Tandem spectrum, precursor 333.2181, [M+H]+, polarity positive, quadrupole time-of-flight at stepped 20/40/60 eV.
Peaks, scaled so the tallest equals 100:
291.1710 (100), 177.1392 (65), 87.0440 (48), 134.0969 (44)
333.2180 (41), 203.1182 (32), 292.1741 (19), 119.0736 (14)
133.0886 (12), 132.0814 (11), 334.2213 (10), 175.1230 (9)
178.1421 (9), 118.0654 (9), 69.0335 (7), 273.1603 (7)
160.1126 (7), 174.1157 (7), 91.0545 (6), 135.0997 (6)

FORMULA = C19H28N2O3
GROUPS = amide, aniline nitrogen, benzene ring, piperazine
SMILES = C1CN(C(=O)C2(OC(C)C)CCOC2)CCN1c1cccc(C)c1
